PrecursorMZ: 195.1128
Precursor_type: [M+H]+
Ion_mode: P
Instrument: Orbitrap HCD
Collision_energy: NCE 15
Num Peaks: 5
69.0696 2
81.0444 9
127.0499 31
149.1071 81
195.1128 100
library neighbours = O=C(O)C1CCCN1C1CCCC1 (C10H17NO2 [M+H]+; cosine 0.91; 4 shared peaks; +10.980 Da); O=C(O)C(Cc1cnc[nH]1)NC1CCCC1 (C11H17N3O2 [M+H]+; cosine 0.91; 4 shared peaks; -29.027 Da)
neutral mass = 194.1055
formula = C10H14N2O2
precursor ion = C10H15N2O2+
smiles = c1cc(CC(=O)O)nn1C1CCCC1
